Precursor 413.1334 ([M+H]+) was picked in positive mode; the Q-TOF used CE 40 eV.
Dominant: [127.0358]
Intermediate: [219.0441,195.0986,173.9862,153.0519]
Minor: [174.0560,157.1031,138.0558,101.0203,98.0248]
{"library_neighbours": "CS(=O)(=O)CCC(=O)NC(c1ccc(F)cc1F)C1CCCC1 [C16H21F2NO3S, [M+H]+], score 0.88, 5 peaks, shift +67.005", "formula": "C19H22F2N2O4S", "groups": "amide; sulfonamide; benzene ring; furan; aryl fluoride", "smiles": "CN(C)S(=O)(=O)c1ccc(C(=O)NC2(c3ccc(F)cc3F)CCCCC2)o1"}
